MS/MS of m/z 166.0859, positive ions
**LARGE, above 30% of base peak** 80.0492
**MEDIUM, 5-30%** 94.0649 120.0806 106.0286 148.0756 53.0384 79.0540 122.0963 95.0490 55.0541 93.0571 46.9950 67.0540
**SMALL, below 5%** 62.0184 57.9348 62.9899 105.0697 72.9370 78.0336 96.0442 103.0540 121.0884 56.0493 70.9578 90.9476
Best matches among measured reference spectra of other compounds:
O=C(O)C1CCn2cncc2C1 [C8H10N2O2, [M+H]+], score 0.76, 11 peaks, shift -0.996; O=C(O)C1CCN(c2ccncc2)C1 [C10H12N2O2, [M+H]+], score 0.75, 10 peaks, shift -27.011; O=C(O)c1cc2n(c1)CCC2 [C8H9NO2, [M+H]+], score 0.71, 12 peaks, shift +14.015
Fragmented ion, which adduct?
[M+H]+
Q: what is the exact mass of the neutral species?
165.0790
Candidate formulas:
C9H11NO2 (-2.2 ppm), C4H12ClN5 (+3.0 ppm)
Chemical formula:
C9H11NO2
What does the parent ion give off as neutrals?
H2O (water) to 148.0756, CO2 (carbon dioxide) to 122.0963, CH2O2 (formic acid (or H2O + CO)) to 120.0806
Identify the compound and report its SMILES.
O=C(O)c1cc2n(c1)CCCC2
Instrument:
Orbitrap ID-X
CE:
NCE 60
